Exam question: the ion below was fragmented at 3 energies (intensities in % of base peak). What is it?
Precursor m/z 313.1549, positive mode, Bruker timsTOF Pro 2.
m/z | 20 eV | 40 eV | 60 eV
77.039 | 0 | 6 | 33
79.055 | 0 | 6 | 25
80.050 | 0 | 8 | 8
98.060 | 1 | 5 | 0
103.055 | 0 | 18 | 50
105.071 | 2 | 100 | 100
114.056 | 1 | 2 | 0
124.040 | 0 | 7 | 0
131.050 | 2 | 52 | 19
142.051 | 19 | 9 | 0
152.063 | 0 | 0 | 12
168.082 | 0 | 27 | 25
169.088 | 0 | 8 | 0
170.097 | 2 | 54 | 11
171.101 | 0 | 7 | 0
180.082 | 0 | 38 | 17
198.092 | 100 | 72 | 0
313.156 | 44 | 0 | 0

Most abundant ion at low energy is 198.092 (C13H12NO+); at high energy it is 105.071 (C8H9+).
Which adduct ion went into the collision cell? [M+H]+
Interpreted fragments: 198.092 C13H12NO+, 180.082 C13H10N+, 170.097 C12H12N+, 168.082 C12H10N+, 152.063 C12H8+, 142.051 C6H8NO3+, 105.071 C8H9+, 103.055 C8H7+
Write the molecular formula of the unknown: C18H20N2O3
What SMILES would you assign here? O=C(O)C1CCN(C(=O)c2cccn2CCc2ccccc2)C1
Which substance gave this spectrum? 1-[1-(2-phenylethyl)-1H-pyrrole-2-carbonyl]pyrrolidine-3-carboxylic acid
